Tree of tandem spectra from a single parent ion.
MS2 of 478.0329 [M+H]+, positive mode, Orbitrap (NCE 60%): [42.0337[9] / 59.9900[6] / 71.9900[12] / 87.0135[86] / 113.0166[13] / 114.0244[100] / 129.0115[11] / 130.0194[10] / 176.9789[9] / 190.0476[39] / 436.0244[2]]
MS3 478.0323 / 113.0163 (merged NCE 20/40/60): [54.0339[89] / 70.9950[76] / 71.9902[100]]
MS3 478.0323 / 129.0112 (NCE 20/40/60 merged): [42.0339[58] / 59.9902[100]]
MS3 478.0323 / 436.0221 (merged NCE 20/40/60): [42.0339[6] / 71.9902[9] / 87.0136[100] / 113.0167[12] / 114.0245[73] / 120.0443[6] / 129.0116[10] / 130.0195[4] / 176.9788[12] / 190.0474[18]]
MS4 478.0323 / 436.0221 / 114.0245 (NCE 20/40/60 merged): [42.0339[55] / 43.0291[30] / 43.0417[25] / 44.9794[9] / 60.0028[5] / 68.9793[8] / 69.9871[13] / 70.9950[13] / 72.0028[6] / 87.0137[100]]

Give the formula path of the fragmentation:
C15H14F6N3O4S2+, minus C11H9F6NO4S gives C4H5N2S+
C15H14F6N3O4S2+, minus C2H2O gives C13H12F6N3O3S2+, minus C9H6F6NO3S gives C4H6N2S+
1. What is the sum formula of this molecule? C15H13F6N3O4S2
2. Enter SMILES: c1(C(O)(C(F)(F)F)C(F)(F)F)ccc(NS(=O)(=O)c2sc(NC(C)=O)nc2C)cc1
